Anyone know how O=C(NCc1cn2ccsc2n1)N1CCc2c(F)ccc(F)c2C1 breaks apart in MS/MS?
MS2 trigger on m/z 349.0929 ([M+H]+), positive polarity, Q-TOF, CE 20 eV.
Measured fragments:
S >30%	180.0233 [C7H6N3OS+]
M 5-30%	137.0172 [C6H5N2S+], 182.0191, 349.0935 [C16H15F2N4OS+]
W <5%	170.0779 [C9H10F2N+]
